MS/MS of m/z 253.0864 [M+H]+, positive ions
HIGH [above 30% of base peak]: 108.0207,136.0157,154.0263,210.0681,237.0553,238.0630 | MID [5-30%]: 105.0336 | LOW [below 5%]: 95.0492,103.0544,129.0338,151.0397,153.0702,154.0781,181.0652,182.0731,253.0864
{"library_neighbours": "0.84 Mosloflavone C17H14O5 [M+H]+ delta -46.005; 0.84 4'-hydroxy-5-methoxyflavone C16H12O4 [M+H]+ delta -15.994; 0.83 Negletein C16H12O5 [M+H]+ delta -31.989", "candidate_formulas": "C16H12O3 (+1.9 ppm), C10H18Cl2N2O (-2.0 ppm), C14H14F2S (+2.8 ppm); 12 CHNOPSFCl formulas within 5 ppm", "formula": "C16H12O3", "neutral_losses": "CH3 (a methyl radical) to 238.0630", "name": "5-Methoxyflavone", "smiles": "COc1cccc2oc(-c3ccccc3)cc(=O)c12", "instrument": "Orbitrap ID-X", "collision_energy": "NCE 60%"}
